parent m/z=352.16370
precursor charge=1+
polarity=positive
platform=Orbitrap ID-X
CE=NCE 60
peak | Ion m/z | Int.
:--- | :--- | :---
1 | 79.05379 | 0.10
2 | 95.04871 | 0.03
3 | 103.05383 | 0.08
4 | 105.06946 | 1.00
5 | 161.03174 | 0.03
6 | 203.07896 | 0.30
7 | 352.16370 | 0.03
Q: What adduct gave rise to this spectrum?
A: [M+H]+
Q: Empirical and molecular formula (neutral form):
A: C18H20F3N3O
Q: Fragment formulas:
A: 203.07896 C9H10F3N2+; 105.06946 C8H9+; 79.05379 C6H7+
Q: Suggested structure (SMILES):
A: O=C(Cn1nc(C(F)(F)F)c2c1CCCC2)NCCc1ccccc1
